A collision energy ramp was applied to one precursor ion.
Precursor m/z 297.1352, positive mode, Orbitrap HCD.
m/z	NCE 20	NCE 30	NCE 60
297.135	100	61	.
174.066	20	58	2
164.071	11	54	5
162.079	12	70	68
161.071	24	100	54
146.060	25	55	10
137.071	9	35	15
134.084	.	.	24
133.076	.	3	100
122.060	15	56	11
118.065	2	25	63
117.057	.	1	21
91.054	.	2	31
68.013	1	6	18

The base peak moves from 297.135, C16H17N4O2+, at the lowest energy to 133.076, C8H9N2+, at the highest.
- State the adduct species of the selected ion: [M+H]+
- Identify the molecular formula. C16H16N4O2
- Tentative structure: c1c(N)c(N=Nc2ccc3c(c2)CCC(=O)N3)cc(C)c1O
